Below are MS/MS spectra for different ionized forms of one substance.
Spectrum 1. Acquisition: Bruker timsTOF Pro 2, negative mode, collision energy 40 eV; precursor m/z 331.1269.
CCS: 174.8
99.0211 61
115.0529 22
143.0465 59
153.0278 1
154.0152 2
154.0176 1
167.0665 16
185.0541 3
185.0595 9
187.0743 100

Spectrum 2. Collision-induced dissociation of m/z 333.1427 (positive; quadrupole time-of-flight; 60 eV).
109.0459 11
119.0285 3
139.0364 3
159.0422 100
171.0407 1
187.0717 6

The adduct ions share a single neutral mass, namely 332.1342 from 331.1269 as [M-H]-, 332.1354 from 333.1427 as [M+H]+.
What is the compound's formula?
C15H19F3N2O3
Exercise: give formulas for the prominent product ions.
from the [M-H]- precursor, 187.0743 C10H10F3-; 185.0595 C10H8F3-; 167.0665 C10H9F2-; 143.0465 C5H7N2O3-; 115.0529 C4H7N2O2-
Inferred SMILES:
CC(C)(C(=O)NCC(=O)NCCO)c1cccc(C(F)(F)F)c1
Q: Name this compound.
N-{[(2-hydroxyethyl)carbamoyl]methyl}-2-methyl-2-[3-(trifluoromethyl)phenyl]propanamide
